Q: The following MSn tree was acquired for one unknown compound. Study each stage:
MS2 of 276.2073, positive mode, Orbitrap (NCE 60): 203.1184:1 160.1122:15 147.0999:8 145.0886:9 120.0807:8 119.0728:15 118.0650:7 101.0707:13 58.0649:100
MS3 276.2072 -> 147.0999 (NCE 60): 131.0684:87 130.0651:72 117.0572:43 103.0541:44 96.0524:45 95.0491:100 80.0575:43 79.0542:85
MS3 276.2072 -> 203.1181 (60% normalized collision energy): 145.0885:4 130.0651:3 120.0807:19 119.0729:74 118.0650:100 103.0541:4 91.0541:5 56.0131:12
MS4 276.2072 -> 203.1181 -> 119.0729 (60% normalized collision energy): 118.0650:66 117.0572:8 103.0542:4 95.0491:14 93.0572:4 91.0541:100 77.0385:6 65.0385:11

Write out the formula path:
C16H26N3O+ -(C4H11N)-> C12H15N2O+ -(C4H6NO)-> C8H9N+
ADDUCT: [M+H]+
FORMULA: C16H25N3O
SMILES: CCC(C)NC(=O)NCC(C)N1CCc2ccccc21
